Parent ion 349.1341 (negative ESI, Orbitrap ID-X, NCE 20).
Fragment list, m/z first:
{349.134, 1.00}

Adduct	[M-H]-
Candidate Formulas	C16H22N4O3S (+0.3 ppm), C16H20ClFN6 (-2.4 ppm), C13H20F2N4O5 (+3.4 ppm); 35 CHNOPSFCl formulas within 5 ppm
Formula	C16H22N4O3S
Precursor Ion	C16H21N4O3S-
